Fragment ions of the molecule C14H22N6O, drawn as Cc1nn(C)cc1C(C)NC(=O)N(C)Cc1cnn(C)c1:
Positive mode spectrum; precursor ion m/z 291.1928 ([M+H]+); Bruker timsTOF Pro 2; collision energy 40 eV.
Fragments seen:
{"peaks": [[70.029, 9, "C3H4NO+"], [82.066, 4], [83.061, 2, "C4H7N2+"], [95.061, 29, "C5H7N2+"], [97.076, 38, "C5H9N2+"], [123.092, 100, "C7H11N2+"], [166.098, 36, "C8H12N3O+"]]}
